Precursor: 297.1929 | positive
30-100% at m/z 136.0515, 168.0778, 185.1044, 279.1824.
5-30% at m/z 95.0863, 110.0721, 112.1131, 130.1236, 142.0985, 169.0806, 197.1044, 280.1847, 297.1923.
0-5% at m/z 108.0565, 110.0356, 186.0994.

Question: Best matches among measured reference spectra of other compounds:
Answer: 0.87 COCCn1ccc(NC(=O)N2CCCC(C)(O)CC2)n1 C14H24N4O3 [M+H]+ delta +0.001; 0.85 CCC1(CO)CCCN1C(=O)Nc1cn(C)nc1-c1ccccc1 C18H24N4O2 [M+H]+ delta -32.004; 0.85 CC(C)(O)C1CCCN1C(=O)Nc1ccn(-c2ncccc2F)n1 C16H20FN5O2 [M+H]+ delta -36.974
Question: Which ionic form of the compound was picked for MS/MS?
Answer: [M+H]+
Question: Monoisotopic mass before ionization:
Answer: 296.1848
Question: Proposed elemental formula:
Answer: C14H24N4O3
Question: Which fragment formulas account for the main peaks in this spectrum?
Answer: 279.1824 C14H23N4O2+, 185.1044 C7H13N4O2+, 168.0778 C7H10N3O2+, 136.0515 C6H6N3O+, 130.1236 C7H16NO+
Question: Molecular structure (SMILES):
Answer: COCCn1ccc(NC(=O)NCC2CCCCC2O)n1
Question: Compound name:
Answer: 1-{[(1R,2S)-2-hydroxycyclohexyl]methyl}-3-[1-(2-methoxyethyl)-1H-pyrazol-3-yl]urea
Question: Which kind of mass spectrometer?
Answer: Bruker timsTOF Pro 2
Question: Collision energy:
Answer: 20/40/60 eV combined
Question: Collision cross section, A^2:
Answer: 172.2
